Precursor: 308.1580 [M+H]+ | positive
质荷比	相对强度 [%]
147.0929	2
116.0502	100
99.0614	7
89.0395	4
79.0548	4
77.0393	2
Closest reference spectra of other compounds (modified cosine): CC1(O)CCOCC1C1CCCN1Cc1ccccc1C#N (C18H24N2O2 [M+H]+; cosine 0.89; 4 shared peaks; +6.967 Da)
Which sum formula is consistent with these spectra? C16H19F2N3O
Composition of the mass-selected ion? C16H20F2N3O+
Can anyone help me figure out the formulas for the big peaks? 116.0502 C5H7FNO+, 99.0614 C6H8F+, 79.0548 C6H7+
Neutral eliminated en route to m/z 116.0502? C11H13FN2
Report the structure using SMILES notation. CN(Cc1ccc(C#N)cc1)C(=O)NC1CCC(F)(F)CC1
Instrument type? Bruker timsTOF Pro 2
Energy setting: 40 eV
Collision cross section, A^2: 178.0
